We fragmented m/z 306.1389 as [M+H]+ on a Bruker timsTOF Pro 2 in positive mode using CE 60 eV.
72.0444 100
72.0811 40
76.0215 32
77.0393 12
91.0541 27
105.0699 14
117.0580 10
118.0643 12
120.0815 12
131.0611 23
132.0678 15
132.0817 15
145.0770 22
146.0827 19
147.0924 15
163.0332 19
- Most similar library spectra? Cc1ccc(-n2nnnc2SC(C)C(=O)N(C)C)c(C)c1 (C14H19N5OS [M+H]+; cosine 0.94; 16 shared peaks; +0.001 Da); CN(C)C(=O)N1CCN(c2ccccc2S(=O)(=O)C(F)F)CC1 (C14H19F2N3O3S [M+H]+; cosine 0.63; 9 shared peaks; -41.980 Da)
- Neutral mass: 305.1310
- Anyone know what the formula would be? C14H19N5OS
- Main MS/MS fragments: 105.0699 C8H9+, 91.0541 C7H7+, 77.0393 C6H5+, 72.0811 C4H10N+, 72.0444 C3H6NO+
- Which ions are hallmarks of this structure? 77.0393 = phenyl
- Annotated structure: Cc1cccc(C)c1-n1nnnc1SC(C)C(=O)N(C)C
